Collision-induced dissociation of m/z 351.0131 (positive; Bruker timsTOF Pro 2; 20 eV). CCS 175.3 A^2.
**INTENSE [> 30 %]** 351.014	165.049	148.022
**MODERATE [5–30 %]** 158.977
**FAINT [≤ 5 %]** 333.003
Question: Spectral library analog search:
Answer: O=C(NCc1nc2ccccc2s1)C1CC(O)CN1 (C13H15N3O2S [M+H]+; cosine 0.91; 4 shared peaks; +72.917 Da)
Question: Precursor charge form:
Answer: [M+H]+
Question: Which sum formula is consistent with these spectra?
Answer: C16H12Cl2N2OS
Question: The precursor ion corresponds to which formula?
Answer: C16H13Cl2N2OS+
Question: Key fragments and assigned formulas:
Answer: 333.003 C16H11Cl2N2S+; 165.049 C8H9N2S+; 148.022 C8H6NS+
Question: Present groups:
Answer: amide; benzene ring; thiazole; aryl chloride
Question: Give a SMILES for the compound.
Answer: O=C(Cc1c(Cl)cccc1Cl)NCc1nc2ccccc2s1
